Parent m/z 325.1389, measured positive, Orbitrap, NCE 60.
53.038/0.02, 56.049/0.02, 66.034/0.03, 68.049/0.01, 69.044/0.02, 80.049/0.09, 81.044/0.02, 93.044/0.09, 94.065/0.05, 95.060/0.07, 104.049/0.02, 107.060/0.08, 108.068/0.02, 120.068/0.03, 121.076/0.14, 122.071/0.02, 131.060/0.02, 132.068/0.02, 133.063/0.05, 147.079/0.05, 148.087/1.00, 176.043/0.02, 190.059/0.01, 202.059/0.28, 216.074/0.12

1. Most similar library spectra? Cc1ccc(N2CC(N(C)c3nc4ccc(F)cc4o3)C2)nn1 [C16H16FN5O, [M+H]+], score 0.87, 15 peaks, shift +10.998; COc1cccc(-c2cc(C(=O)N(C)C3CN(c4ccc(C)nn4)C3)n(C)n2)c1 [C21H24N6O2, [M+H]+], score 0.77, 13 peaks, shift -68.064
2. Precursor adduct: [M+H]+
3. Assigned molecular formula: C14H15F3N6
4. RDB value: 9
5. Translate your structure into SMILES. Cc1ccc(N2CC(N(C)c3nccc(C(F)(F)F)n3)C2)nn1
